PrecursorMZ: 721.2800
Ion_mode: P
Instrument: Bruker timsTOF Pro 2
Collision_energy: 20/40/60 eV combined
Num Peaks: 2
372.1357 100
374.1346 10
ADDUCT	[2M+Na]+
NEUTRAL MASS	349.1460
FORMULA	C17H23N3O3S
